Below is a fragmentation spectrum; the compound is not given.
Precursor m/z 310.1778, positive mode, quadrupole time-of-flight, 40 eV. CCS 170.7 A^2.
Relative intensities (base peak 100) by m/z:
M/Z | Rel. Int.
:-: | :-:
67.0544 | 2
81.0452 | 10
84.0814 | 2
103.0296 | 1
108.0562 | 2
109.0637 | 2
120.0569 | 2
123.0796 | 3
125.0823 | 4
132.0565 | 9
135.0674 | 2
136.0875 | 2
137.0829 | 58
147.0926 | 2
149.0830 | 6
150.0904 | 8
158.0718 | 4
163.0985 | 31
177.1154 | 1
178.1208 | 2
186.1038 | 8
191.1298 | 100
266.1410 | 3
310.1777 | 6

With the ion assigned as [M+H]+, the free molecule has mass 310.1778 - 1.0073 = 309.1705.
22 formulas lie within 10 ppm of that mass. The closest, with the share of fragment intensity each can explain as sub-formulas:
C16H19N7 +1.1 ppm, 98%
C13H20FN7O -2.6 ppm, 100%
C13H23N7S -9.8 ppm, 97%
Tie-break: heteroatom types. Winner C16H19N7 (+1.1 ppm, RDBE 11); runner-up C13H20FN7O needs more element kinds.
Fragment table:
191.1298 C10H15N4+, loss of C6H5N3
186.1038 C11H12N3+, loss of C5H8N4
163.0985 C8H11N4+, loss of C8H9N3
158.0718 C9H8N3+, loss of C7H12N4
150.0904 C7H10N4+, loss of C9H10N3
149.0830 C7H9N4+, loss of C9H11N3
137.0829 C6H9N4+, loss of C10H11N3
132.0565 C7H6N3+, loss of C9H14N4
81.0452 C4H5N2+, loss of C12H15N5
Cleavage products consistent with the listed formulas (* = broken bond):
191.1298 *CC1CCCN1c1cc(NC)ncn1
186.1038 *CCCC(*)CNc1cccc(C#N)n1
158.0718 *CC(*)CNc1cccc(C#N)n1
150.0904 *CCN(*)c1cc(NC)ncn1
We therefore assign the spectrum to CNc1cc(N2CCCC2CNc2cccc(C#N)n2)ncn1, a compound of formula C16H19N7.
